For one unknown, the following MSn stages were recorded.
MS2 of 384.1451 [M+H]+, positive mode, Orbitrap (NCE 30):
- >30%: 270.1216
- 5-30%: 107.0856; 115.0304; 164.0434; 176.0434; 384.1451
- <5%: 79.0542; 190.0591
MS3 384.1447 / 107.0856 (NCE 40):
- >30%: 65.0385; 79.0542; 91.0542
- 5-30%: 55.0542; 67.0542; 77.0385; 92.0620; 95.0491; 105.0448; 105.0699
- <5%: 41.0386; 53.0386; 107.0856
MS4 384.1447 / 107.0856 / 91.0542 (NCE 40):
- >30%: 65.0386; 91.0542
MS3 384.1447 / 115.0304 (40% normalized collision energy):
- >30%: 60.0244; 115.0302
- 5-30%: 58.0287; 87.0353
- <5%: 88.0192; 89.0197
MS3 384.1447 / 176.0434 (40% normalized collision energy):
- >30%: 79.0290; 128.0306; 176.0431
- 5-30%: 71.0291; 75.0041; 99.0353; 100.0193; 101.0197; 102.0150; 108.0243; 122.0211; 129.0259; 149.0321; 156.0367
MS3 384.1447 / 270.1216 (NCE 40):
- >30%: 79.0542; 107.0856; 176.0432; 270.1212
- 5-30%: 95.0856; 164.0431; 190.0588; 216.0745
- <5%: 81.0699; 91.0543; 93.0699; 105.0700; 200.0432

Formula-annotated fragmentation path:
C17H18F4N5O+, minus C9H7F4N5O gives C8H11+, minus CH4 gives C7H7+
C17H18F4N5O+, minus C13H14F3N3 gives C4H4FN2O+
C17H18F4N5O+, minus C11H13FN2O gives C6H5F3N3+
C17H18F4N5O+, minus C4H3FN2O gives C13H15F3N3+
- Candidate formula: C17H17F4N5O
- Proposed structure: C(Oc1ncc(F)cn1)C12CCCC1CN(c1ccc(C(F)(F)F)nn1)C2
